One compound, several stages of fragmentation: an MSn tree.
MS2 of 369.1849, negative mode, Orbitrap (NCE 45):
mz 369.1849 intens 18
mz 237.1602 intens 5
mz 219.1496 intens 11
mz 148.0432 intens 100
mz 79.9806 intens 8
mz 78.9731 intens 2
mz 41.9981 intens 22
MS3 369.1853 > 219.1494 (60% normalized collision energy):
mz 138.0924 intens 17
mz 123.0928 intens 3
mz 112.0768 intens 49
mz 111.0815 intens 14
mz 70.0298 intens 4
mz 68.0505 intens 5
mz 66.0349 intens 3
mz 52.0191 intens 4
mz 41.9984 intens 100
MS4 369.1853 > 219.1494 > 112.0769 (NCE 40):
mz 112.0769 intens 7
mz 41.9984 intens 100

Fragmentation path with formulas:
C18H29N2O4S- -(C5H10O3S)-> C13H19N2O- -(C7H9N)-> C6H10NO-
Q: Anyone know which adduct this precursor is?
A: [M-H]-
Q: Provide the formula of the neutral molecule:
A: C18H30N2O4S
Q: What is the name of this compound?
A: N-cyclobutylmethanesulfonyl-4-cyclopentaneamidocyclohexane-1-carboxamide
Q: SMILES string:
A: O=C(NC1CCC(C(=O)NS(=O)(=O)CC2CCC2)CC1)C1CCCC1
